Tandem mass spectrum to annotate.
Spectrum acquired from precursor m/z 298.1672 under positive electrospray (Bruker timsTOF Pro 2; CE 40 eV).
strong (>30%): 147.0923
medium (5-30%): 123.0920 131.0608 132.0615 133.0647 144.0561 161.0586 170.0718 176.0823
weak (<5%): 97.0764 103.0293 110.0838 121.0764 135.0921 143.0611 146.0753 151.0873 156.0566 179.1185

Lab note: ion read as [M+H]+, so M = 298.1672 - 1.0073 = 297.1599 Da.
Candidates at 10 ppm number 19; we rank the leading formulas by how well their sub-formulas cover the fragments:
C16H19N5O +3.2 ppm, 95%
C13H20FN5O2 -0.6 ppm, 83%
C13H23N5OS -8.1 ppm, 83%
Result: C16H19N5O explains the most MS/MS signal at +3.2 ppm, RDBE 10.
Assigned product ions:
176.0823 C9H10N3O+, loss of C7H10N2
170.0718 C10H8N3+, loss of C6H12N2O
161.0586 C8H7N3O+, loss of C8H13N2
147.0923 C9H11N2+, loss of C7H9N3O
144.0561 C8H6N3+, loss of C8H14N2O
135.0921 C8H11N2+, loss of C8H9N3O
131.0608 C8H7N2+, loss of C8H13N3O
123.0920 C7H11N2+, loss of C9H9N3O
97.0764 C5H9N2+, loss of C11H11N3O
Parts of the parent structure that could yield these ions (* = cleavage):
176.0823 *C(CN(*)c1ncccc1C#N)OC
170.0718 *C1CC(*)N(c2ncccc2C#N)C1
123.0920 *CC(*)c1nc(C)c(C)[nH]1
97.0764 *c1nc(C)c(C)[nH]1
Taken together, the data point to COC1CC(c2nc(C)c(C)[nH]2)N(c2ncccc2C#N)C1 (C16H19N5O).
